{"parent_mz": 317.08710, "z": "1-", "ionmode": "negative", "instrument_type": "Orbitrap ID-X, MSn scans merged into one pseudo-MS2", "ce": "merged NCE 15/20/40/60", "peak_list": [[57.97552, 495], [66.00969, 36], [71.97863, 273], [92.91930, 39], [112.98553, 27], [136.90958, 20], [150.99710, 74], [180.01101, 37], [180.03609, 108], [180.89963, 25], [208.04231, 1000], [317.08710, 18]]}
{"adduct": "[M-H]-", "candidate_formulas": "C8H23N4O3PS2 (-1.7 ppm), C10H15F5N4S (+1.9 ppm), C15H15FN4OS (-2.1 ppm), C9H23ClN4O2S2 (-2.3 ppm), C17H16ClFN2O (+2.7 ppm); 34 CHNOPSFCl formulas within 5 ppm", "formula": "C15H15FN4OS", "fragments": "208.04231 C8H8N4OS-; 180.01101 C6H4N4OS-", "groups": "thioether, benzene ring, pyrimidine, aryl fluoride", "smiles": "CCCc1cc(=O)nc2[nH]nc(SCc3ccccc3F)n12"}
